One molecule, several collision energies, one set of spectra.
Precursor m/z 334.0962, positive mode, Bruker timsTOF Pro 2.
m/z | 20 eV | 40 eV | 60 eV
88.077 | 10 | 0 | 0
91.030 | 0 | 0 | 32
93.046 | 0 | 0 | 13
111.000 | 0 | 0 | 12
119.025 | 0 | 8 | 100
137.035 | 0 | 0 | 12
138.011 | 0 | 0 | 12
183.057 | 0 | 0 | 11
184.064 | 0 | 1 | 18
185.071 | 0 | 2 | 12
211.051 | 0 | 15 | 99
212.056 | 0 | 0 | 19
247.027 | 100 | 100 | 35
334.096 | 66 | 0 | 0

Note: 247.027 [C12H8ClN2O2+] is the top peak at low CE, replaced by 119.025 [C6H3N2O+] once the energy is high.
ADDUCT	[M+H]+
FRAGMENTS	247.027 C12H8ClN2O2+, 211.051 C12H7N2O2+, 185.071 C11H9N2O+, 137.035 C6H5N2O2+, 119.025 C6H3N2O+, 111.000 C6H4Cl+
FORMULA	C16H16ClN3O3
SMILES	O=C(Nc1ccnc(Oc2ccccc2Cl)c1)N1CCC1CO
